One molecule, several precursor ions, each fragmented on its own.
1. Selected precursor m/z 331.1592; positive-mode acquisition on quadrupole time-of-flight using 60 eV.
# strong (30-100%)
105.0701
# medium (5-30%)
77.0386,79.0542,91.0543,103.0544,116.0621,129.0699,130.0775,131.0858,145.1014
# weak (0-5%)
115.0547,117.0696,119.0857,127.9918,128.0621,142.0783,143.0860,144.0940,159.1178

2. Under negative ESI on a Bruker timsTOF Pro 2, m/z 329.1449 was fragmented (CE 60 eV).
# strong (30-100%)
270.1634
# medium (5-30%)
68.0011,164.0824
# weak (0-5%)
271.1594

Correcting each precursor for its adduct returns 330.1519 from 331.1592 as [M+H]+, 330.1522 from 329.1449 as [M-H]-.
Proposed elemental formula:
C17H22N4OS
Assigned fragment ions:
from the [M+H]+ precursor, 131.0858 C10H11+; 105.0701 C8H9+; 91.0543 C7H7+; 79.0542 C6H7+; 77.0386 C6H5+
Assigned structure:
Cc1ccc(CCC2CCN(C(=O)Nc3nncs3)CC2)cc1
